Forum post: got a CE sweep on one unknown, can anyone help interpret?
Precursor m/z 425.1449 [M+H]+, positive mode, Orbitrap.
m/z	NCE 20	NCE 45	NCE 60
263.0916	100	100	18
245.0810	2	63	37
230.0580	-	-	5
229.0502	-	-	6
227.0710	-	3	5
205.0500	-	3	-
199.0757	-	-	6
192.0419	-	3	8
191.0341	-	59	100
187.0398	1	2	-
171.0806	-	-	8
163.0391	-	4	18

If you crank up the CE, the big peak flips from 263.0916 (C14H15O5+) to 191.0341 (C10H7O4+).
fragments: 263.0916 C14H15O5+; 245.0810 C14H13O4+; 191.0341 C10H7O4+; 163.0391 C9H7O3+
formula: C20H24O10
np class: Shikimates and Phenylpropanoids; Coumarins
smiles: CC(C)(O)C1Cc2cc3ccc(=O)oc3c(OC3OC(CO)C(O)C(O)C3O)c2O1
name: Rutarin
reported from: Atalantia racemosa
